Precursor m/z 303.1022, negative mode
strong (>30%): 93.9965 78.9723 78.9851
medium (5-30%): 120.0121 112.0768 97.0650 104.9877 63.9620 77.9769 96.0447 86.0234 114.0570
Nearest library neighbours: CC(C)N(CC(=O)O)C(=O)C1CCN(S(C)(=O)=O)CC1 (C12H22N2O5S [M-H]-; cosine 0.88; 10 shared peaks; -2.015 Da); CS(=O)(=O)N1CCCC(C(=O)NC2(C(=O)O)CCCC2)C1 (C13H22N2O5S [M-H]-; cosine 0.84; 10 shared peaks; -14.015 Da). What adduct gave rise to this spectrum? [M-H]-. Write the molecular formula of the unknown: C12H20N2O5S. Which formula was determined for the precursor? C12H19N2O5S-. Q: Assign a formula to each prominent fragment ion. 93.9965 CH4NO2S-, 78.9851 CH3O2S-, 78.9723 HNO2S-. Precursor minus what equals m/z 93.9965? C11H15NO3. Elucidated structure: CS(=O)(=O)N1CCCC(C(=O)N(CC(=O)O)C2CC2)C1. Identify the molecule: 2-[N-cyclopropyl-1-(1-methanesulfonylpiperidin-3-yl)formamido]acetic acid. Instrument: Bruker timsTOF Pro 2. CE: 60 eV. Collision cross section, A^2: 166.7.
